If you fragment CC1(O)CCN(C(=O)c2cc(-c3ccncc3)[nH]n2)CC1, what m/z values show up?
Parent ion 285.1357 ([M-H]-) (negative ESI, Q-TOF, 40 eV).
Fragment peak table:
144.057:100[C8H6N3-] 187.063:49[C9H7N4O-] 199.061:4[C10H7N4O-] 267.125:12[C15H15N4O-] 285.135:41[C15H17N4O2-]
Ion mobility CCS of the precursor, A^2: 173.0
